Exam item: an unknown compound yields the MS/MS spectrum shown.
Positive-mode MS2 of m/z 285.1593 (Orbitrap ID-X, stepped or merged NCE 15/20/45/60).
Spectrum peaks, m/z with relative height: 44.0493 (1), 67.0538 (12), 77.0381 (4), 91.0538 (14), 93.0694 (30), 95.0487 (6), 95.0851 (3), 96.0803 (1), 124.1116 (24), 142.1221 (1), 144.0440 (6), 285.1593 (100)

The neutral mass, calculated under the [M+H]+ assumption, is 285.1593 - 1.0073 = 284.1520 Da.
11 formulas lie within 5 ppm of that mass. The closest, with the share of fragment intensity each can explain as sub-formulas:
C12H21ClN6 +1.4 ppm, 93%
C17H20N2O2 -1.6 ppm, 100%
C10H17FN8O +3.8 ppm, 94%
Formula C17H20N2O2 matches the most product ion signal (-1.6 ppm, 9 rings plus double bonds).
With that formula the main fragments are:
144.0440 C9H6NO+, loss of C8H15NO
124.1116 C8H14N+, loss of C9H7NO2
95.0487 C6H7O+, loss of C11H14N2O
93.0694 C7H9+, loss of C10H12N2O2
91.0538 C7H7+, loss of C10H14N2O2
77.0381 C6H5+, loss of C11H16N2O2; phenyl
67.0538 C5H7+, loss of C12H14N2O2
Substructures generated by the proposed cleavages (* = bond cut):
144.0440 *C(=O)c1c[nH]c2ccccc12
124.1116 *C1CC2CCC(C1)N2C
The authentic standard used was tropisetron, C17H20N2O2, SMILES CN1C2CCC1CC(OC(=O)c1c[nH]c3ccccc13)C2.
Class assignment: Indolecarboxylic acids and derivatives
